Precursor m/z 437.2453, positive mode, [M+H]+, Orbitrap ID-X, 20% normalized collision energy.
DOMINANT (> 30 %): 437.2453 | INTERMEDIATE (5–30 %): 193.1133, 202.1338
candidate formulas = C22H39F2O2PS (+0.9 ppm), C24H29FN6O (-1.5 ppm), C23H36N2O4S (-3.6 ppm), C17H34FN6O4P (+3.9 ppm); 49 CHNOPSFCl formulas within 5 ppm
formula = C24H29FN6O
fragments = 193.1133 C11H14FN2+
smiles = c1(F)ccccc1N1CCN(Cc2nc(-c3ccc(N4CCC(C)CC4)nc3)no2)CC1
